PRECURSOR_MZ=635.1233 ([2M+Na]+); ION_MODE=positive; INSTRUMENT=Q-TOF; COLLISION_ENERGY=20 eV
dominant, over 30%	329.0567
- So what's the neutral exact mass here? 306.0674
- Molecular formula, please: C14H14N2O4S
- Rings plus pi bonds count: 9
